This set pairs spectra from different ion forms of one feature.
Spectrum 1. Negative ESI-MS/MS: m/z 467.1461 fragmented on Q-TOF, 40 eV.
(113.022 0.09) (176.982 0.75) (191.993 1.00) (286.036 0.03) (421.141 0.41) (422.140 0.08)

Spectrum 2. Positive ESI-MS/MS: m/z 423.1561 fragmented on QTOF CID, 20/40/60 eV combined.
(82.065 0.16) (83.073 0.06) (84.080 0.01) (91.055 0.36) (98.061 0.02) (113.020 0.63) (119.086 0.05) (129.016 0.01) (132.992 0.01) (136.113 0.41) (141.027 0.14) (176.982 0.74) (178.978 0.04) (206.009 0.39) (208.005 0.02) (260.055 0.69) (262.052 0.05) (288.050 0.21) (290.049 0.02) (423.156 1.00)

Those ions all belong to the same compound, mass 422.1479 from 467.1461 as [M+HCOO]-, 422.1488 from 423.1561 as [M+H]+.
{"formula": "C21H24F2N2O3S", "fragments": "from the [M+HCOO]- precursor, 421.141 C21H23F2N2O3S-, 191.993 C6H4F2NO2S-, 176.982 C6H3F2O2S-, 113.022 C6H3F2-", "smiles": "O=C(NCCCc1ccccc1)C1CCN(S(=O)(=O)c2ccc(F)c(F)c2)CC1"}
